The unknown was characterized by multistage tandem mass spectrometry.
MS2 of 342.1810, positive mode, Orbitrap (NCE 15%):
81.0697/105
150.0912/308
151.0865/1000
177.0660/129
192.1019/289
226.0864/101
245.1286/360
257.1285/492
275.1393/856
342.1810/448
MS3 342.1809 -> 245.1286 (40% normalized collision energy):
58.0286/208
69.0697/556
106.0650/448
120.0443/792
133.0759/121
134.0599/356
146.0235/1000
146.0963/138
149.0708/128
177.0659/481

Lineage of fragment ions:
C19H24N3O3+ -(C5H7NO)-> C14H17N2O2+
1. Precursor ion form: [M+H]+
2. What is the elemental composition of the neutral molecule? C19H23N3O3
3. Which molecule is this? N-methyl-3-({[4-(1H-pyrrol-1-yl)tetrahydro-2H-pyran-4-yl]acetyl}amino)benzamide
4. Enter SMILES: CNC(=O)c1cccc(NC(=O)CC2(n3cccc3)CCOCC2)c1
